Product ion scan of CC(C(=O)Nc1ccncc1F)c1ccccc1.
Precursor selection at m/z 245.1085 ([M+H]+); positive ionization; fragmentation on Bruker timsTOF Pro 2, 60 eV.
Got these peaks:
strong (>30%): 113.052 [C5H6FN2+]
medium (5-30%): 77.039 79.055 86.041 93.045 [C5H5N2+] 96.025 [C5H3FN+] 103.055 105.071
